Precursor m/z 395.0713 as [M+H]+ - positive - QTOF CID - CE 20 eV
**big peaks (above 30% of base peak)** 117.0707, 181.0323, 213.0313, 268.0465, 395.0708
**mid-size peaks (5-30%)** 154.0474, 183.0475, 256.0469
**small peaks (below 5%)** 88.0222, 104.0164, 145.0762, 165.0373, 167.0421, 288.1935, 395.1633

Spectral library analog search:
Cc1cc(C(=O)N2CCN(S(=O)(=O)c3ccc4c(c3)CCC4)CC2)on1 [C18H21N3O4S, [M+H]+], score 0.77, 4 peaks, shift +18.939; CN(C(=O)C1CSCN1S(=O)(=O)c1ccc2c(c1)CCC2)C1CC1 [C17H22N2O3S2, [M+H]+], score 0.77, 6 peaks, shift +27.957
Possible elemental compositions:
C23H13F3OS (+0.3 ppm), C9H15Cl2F3N8O2 (-1.7 ppm), C15H17F3N2O3S2 (+1.9 ppm), C21H15FN2OS2 (+7.7 ppm); 221 CHNOPSFCl formulas within 10 ppm
From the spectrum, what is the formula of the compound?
C15H17F3N2O3S2
Enter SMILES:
C1Cc2ccc(S(=O)(=O)N3CSCC3C(=O)NCC(F)(F)F)cc2C1
